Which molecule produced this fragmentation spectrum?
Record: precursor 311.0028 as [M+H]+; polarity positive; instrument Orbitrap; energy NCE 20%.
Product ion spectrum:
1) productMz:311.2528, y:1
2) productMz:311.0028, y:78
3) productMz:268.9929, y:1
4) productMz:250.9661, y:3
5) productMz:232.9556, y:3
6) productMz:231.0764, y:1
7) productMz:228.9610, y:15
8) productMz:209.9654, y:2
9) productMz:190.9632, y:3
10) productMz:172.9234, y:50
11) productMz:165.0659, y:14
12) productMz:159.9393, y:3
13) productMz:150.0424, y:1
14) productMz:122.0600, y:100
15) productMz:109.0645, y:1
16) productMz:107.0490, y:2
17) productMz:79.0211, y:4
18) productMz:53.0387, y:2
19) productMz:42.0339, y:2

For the [M+H]+ case the neutral comes to 311.0028 - 1.0073 = 309.9955 Da.
Elemental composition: C12H11BrN2O3, +0.7 ppm, RDBE 8.
Interpreting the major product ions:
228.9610 C7H6BrN2O2+, loss of C5H6O
172.9234 C5H2BrO2+, loss of C7H10N2O
165.0659 C8H9N2O2+, loss of C4H3BrO
122.0600 C7H8NO+, loss of C5H4BrNO2
Here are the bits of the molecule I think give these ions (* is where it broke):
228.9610 *C(C)=NNC(=O)c1ccc(Br)o1
172.9234 *C(=O)c1ccc(Br)o1
165.0659 *C(=O)NN=C(C)c1ccc(C)o1
122.0600 *N=C(C)c1ccc(C)o1
In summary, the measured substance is CC(=NNC(=O)c1ccc(Br)o1)c1ccc(C)o1, of composition C12H11BrN2O3.
